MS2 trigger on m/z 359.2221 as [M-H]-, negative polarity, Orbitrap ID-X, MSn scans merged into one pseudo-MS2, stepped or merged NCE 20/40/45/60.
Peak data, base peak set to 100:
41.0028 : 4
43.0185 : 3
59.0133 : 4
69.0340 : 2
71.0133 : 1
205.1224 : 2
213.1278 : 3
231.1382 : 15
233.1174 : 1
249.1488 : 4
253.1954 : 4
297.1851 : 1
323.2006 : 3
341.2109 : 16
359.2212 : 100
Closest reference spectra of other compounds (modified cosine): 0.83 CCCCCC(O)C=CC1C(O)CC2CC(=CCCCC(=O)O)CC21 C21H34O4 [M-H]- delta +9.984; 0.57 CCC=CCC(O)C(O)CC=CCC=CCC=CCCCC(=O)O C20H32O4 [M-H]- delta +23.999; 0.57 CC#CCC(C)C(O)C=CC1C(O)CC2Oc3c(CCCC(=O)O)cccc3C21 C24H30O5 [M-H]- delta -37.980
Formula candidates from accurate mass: C16H33N4O3P (+1.0 ppm), C22H32O4 (-1.9 ppm), C15H29FN6O3 (+2.4 ppm), C13H31F3N6S (+3.0 ppm); 13 CHNOPSFCl formulas within 5 ppm
Suggest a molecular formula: C22H32O4
Fragment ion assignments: 341.2109 C22H29O3-; 253.1954 C19H25-; 249.1488 C15H21O3-; 231.1382 C15H19O2-; 213.1278 C15H17O-; 59.0133 C2H3O2-; 43.0185 C2H3O-; 41.0028 C2HO-
Compound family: Lipids and lipid-like molecules > Fatty Acyls > Eicosanoids
Identify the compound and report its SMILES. CC#CCC(C)C(O)C=CC1C(O)CC2CC(=CCCCC(=O)O)CC21
What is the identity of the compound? Iloprost
